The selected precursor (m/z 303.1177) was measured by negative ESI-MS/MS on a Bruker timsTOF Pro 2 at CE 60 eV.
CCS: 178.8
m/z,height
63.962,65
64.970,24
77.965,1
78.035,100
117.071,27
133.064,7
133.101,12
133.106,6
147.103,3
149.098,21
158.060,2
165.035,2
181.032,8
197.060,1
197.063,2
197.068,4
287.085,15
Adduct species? [M-H]-. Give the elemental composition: C16H20N2O2S. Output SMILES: CC(C)(C)c1ccc(S(=O)(=O)NCc2ccncc2)cc1.
